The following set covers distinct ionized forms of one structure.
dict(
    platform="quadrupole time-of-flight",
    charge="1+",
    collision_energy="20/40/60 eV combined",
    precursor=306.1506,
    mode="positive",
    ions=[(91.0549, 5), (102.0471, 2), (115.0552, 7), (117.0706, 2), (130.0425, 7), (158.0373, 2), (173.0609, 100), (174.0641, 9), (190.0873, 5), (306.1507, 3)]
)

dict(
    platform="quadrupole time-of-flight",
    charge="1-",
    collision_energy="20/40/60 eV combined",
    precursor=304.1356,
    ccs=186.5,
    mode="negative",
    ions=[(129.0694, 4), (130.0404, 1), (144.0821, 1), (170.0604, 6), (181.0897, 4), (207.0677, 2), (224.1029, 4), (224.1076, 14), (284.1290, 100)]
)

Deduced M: 305.1433 from 306.1506 as [M+H]+, 305.1429 from 304.1356 as [M-H]-.
Provide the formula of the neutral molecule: C17H20FNO3. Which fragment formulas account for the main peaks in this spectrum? from the [M-H]- precursor, 284.1290 C17H18NO3-, 224.1076 C15H14NO-, 181.0897 C13H11N-, 170.0604 C11H8NO-, 129.0694 C10H9-. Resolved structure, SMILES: CCc1ccc2occ(C(=O)NC3(CF)CCOCC3)c2c1. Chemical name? 5-ethyl-N-[4-(fluoromethyl)oxan-4-yl]-1-benzofuran-3-carboxamide.
